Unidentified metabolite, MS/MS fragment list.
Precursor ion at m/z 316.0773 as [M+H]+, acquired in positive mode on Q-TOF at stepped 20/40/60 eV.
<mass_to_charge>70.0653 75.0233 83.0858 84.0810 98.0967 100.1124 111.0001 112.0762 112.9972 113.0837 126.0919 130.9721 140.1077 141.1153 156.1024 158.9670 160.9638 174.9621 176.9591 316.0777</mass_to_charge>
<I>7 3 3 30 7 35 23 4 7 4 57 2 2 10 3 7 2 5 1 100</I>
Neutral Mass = 315.0696
Fragments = 126.0919 C7H12NO+; 100.1124 C6H14N+; 84.0810 C5H10N+
Diagnostic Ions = 84.0810 = tetrahydropyridinium (piperidine type)
Formula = C14H18ClNO3S
Rdbe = 6
Smiles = CC1CCCN(C(=O)CS(=O)(=O)c2cccc(Cl)c2)C1
